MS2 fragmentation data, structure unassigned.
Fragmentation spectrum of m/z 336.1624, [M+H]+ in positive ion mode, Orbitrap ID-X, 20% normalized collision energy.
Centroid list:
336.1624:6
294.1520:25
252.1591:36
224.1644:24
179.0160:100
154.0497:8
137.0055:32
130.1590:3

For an [M+H]+ ion, the uncharged species has mass 336.1624 - 1.0073 = 335.1551 Da.
For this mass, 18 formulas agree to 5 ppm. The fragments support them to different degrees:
C10H21N7O6 -0.6 ppm, 60%
C18H25NO3S -1.2 ppm, 100%
C12H24F3NO6 -1.3 ppm, 45%
C16H19F2N5O -1.9 ppm, 56%
C18H25NO3S accounts for m/z 252.1591 as C14H22NO3+, something the runner-up C10H21N7O6 cannot do.
We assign C18H25NO3S, which fits the MS/MS peaks best (-1.2 ppm; RDBE = 7).
What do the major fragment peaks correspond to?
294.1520 C16H24NO2S+, loss of C2H2O
252.1591 C14H22NO3+, loss of C4H4S
224.1644 C13H22NO2+, loss of C5H4OS
179.0160 C9H7O2S+, loss of C9H19NO
137.0055 C7H5OS+, loss of C11H21NO2
So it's CCCCC(CC)CN1C(=O)C(O)=C(C(C)=O)C1c1cccs1, which fits C18H25NO3S.
